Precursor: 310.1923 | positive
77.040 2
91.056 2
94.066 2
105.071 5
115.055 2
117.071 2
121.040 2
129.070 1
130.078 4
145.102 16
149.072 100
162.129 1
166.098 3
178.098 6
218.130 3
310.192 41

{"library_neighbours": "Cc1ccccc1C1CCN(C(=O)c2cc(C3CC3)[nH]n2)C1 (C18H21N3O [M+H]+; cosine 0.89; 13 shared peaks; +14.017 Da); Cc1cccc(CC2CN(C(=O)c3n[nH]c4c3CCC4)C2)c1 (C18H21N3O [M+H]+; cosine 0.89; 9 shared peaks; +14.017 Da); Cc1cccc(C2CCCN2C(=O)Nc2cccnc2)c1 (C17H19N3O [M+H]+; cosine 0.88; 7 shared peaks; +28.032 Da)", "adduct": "[M+H]+", "candidate_formulas": "C19H23N3O (+2.9 ppm), C9H24FN9S (-3.0 ppm), C16H27N3OS (-8.0 ppm); 14 CHNOPSFCl formulas within 10 ppm", "formula": "C19H23N3O", "fragments": "178.098 C9H12N3O+; 149.072 C8H9N2O+; 145.102 C11H13+; 130.078 C10H10+; 105.071 C8H9+", "smiles": "Cc1ccccc1C1CCCN1C(=O)c1[nH]nc2c1CCCC2", "instrument": "Bruker timsTOF Pro 2", "collision_energy": "stepped 20/40/60 eV", "ccs": "176.1"}
